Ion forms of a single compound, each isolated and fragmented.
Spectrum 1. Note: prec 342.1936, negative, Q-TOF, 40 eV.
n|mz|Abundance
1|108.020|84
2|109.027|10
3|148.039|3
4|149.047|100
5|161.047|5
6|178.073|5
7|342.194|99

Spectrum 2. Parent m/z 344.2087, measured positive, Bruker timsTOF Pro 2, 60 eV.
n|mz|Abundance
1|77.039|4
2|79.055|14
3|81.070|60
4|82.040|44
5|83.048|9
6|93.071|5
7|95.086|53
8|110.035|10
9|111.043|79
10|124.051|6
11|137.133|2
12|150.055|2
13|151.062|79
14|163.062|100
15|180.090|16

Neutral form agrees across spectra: 343.2009 from 342.1936 as [M-H]-, 343.2014 from 344.2087 as [M+H]+.
Formula	C18H25N5O2
Fragments	from the [M+H]+ precursor, 180.090 C7H10N5O+; 163.062 C7H7N4O+; 151.062 C6H7N4O+; 95.086 C7H11+; 81.070 C6H9+
Smiles	C12CCCCC1CCC(C(=O)NCCc1nnc3c(=O)[nH]ccn13)C2
